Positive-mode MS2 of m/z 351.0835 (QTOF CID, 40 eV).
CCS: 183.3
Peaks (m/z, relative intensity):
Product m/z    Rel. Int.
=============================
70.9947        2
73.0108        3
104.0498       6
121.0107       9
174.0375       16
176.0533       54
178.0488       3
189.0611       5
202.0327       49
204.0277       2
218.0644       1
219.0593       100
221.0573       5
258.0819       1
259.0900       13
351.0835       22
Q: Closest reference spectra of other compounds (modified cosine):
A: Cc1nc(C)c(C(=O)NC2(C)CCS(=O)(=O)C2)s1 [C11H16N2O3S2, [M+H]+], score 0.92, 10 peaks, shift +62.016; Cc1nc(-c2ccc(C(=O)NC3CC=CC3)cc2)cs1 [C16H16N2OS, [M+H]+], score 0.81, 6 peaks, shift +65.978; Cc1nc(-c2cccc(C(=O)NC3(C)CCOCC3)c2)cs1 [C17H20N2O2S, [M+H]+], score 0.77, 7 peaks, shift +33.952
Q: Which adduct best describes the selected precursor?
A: [M+H]+
Q: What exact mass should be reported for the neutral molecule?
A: 350.0759
Q: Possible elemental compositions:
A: C11H21F2O6PS (-0.7 ppm), C16H18N2O3S2 (+1.0 ppm), C27H10O (+8.7 ppm), C11H22ClF2N2O2PS (-9.7 ppm); 126 CHNOPSFCl formulas within 10 ppm
Q: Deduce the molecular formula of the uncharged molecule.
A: C16H18N2O3S2
Q: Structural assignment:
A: s1c(-c2ccccc2)nc(C)c1C(=O)NC1(C)CCS(=O)(=O)C1
